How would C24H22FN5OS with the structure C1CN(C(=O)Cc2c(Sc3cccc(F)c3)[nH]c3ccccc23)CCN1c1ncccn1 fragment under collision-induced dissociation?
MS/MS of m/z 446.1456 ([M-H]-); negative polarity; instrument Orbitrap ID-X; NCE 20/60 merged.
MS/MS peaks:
large: 446.146,160.022
medium: 282.039,254.044,234.037,188.017,187.009,127.002,108.056
small: 272.054,222.072,178.012,94.040,56.980
